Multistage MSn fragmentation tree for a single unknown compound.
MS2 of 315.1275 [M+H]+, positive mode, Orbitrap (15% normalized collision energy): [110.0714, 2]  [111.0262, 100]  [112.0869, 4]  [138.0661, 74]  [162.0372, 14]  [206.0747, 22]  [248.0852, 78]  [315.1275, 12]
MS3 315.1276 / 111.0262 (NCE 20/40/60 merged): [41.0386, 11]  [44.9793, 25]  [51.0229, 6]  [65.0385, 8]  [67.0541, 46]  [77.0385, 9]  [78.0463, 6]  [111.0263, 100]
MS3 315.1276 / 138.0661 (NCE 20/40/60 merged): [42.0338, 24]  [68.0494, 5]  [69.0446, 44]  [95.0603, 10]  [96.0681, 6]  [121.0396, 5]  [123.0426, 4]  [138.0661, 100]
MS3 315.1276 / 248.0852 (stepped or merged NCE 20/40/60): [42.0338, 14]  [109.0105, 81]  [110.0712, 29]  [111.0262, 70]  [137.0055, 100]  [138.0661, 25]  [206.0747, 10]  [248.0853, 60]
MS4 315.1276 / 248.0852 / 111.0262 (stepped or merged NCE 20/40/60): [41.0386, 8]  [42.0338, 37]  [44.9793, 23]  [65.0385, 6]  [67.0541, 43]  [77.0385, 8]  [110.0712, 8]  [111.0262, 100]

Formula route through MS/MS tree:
C16H19N4OS+, minus C10H12N4O gives C6H7S+
C16H19N4OS+, minus C10H11NS gives C6H8N3O+
C16H19N4OS+, minus C4H5N gives C12H14N3OS+, minus C6H7N3O gives C6H7S+
Top-ranked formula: C16H18N4OS. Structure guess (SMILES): Cc1n[nH]c(C)c1NC(=O)CC(c1ccsc1)n1cccc1. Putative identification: EiM08-39301.
